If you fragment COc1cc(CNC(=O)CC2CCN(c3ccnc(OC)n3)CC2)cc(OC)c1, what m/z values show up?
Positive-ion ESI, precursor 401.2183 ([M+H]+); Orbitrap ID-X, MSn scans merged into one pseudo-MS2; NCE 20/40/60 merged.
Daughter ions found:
m (5-30%): 77.038 121.065 95.049 234.124 51.023 108.044 79.054 108.057 53.039 80.049
s (30-100%): 151.075 91.054 190.097 65.039 78.046 401.218
